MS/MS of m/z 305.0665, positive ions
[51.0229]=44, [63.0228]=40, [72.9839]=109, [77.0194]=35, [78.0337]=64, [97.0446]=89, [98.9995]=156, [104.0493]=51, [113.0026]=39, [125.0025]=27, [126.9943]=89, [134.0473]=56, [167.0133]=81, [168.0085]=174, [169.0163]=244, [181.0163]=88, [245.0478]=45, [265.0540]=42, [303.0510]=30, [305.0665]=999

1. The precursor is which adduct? [M+H]+
2. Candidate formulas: C13H12ClF3N2O (+0.7 ppm), C12H12F3N2O2P (+1.2 ppm), C11H17ClF3O2P (-4.8 ppm); 36 CHNOPSFCl formulas within 5 ppm
3. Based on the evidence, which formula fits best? C13H12ClF3N2O
4. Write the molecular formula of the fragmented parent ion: C13H13ClF3N2O+
5. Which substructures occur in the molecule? benzene ring; piperidine; trifluoromethyl; aryl chloride
6. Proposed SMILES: FC(F)(F)C1CCN(c2nc3ccc(Cl)cc3o2)CC1
7. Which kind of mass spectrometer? Orbitrap ID-X, MSn scans merged into one pseudo-MS2
8. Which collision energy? merged NCE 20/40/60/75
